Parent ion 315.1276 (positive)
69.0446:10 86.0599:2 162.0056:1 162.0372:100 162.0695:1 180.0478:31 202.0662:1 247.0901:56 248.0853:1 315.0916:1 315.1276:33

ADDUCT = [M+H]+
NEUTRAL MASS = 314.1201
CANDIDATE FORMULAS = C16H18N4OS (+0.6 ppm), C14H23N2O2PS (-4.7 ppm), C11H18F4N4S (+4.8 ppm); 22 CHNOPSFCl formulas within 5 ppm
FORMULA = C16H18N4OS
FRAGMENTS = 247.0901 C13H15N2OS+, 180.0478 C9H10NOS+, 162.0372 C9H8NS+, 69.0446 C3H5N2+
SMILES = O=C(CC(c1ccsc1)n1cccc1)NCCn1ccnc1
NAME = EiM08-39310
INSTRUMENT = Orbitrap ID-X
COLLISION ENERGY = NCE 20
